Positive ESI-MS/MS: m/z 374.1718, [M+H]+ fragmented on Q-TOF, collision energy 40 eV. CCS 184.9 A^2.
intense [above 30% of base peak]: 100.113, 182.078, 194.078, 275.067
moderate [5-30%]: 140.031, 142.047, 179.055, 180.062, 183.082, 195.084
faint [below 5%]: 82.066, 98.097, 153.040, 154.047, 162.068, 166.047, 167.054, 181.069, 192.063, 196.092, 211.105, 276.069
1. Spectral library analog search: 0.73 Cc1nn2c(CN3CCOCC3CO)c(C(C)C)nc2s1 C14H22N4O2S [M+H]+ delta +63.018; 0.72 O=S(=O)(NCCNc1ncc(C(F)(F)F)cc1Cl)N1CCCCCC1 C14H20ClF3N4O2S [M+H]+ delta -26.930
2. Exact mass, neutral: 373.1636
3. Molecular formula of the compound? C17H25F2N3O2S
4. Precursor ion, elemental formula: C17H26F2N3O2S+
5. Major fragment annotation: 275.067 C11H13F2N2O2S+, 194.078 C11H10F2N+, 182.078 C10H10F2N+
6. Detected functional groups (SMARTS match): aniline nitrogen, sulfonamide, benzene ring, piperidine, pyrrolidine, aryl fluoride
7. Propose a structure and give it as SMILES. CC1CCCN(S(=O)(=O)NCC2CCN(c3ccc(F)c(F)c3)C2)C1
